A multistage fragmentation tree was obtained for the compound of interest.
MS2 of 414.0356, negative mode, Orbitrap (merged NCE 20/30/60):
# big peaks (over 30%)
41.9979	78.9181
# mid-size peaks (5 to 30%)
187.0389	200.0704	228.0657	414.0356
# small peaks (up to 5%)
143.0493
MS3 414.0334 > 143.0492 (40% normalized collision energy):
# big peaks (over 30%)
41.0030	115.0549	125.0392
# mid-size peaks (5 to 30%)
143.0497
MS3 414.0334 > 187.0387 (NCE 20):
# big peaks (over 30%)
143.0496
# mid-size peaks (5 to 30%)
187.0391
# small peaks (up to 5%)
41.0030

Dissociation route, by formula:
C20H17BrNO4- -(C10H10BrNO3)-> C10H7O-
PRECURSOR_TYPE: [M-H]-
Give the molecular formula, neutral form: C20H18BrNO4
Any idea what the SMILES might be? COc1ccc(Br)c(C(=O)NCC(O)c2ccc(-c3ccco3)cc2)c1
Compound: 2-bromo-N-{2-[4-(furan-2-yl)phenyl]-2-hydroxyethyl}-5-methoxybenzamide
